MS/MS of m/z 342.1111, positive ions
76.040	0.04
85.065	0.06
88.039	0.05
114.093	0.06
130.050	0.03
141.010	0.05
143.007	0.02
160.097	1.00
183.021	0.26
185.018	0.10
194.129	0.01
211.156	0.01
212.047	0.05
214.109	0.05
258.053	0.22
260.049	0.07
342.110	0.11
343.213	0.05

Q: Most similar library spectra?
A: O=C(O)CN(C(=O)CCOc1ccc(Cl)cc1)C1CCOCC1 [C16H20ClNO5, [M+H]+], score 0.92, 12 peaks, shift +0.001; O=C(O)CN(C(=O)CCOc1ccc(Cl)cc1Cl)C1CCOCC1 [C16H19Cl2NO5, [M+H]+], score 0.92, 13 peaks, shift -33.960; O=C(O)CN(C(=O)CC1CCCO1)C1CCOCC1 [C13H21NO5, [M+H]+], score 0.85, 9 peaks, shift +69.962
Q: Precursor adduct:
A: [M+H]+
Q: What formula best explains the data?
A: C16H20ClNO5
Q: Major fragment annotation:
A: 258.053 C11H13ClNO4+, 183.021 C9H8ClO2+, 160.097 C7H14NO3+, 114.093 C6H12NO+, 85.065 C5H9O+
Q: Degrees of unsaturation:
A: 7
Q: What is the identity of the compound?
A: 2-[3-(2-chlorophenoxy)-N-(oxan-4-yl)propanamido]acetic acid
Q: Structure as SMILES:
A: c1ccc(OCCC(=O)N(CC(=O)O)C2CCOCC2)c(Cl)c1
Q: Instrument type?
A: Bruker timsTOF Pro 2
Q: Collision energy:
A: 20 eV
Q: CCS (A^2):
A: 179.0
